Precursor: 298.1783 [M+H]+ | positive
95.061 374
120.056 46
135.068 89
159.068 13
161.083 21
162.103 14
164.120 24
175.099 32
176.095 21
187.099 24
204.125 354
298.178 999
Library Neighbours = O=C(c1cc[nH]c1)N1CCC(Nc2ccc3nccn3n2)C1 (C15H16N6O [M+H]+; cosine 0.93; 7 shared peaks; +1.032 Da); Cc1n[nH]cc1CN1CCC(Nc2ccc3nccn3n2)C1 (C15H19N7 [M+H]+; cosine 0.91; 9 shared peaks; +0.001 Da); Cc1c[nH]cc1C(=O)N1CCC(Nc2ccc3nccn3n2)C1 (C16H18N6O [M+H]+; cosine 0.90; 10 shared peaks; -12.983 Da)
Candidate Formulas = C15H19N7 (+2.8 ppm), C19H23NO2 (-6.2 ppm), C10H25FN5O2P (-6.6 ppm); 20 CHNOPSFCl formulas within 10 ppm
Formula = C15H19N7
Fragments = 204.125 C10H14N5+, 175.099 C9H11N4+, 135.068 C6H7N4+, 120.056 C6H6N3+, 95.061 C5H7N2+
Smiles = Cc1c[nH]nc1CN1CCC(Nc2ccc3nccn3n2)C1
Name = N-{imidazo[1,2-b]pyridazin-6-yl}-1-[(4-methyl-1H-pyrazol-3-yl)methyl]pyrrolidin-3-amine
Instrument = Bruker timsTOF Pro 2
Collision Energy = 20/40/60 eV combined
Ccs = 169.9
